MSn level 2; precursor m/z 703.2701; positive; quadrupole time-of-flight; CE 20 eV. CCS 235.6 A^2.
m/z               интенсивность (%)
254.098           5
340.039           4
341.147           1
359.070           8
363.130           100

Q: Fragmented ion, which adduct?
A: [2M+Na]+
Q: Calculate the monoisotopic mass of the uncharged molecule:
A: 340.1399
Q: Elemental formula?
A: C17H19F3N2O2
Q: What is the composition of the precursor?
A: C34H38F6N4NaO4+
Q: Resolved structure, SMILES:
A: C(#Cc1cccc(C(F)(F)F)c1)CNC(=O)N1CCCC(C)(O)C1
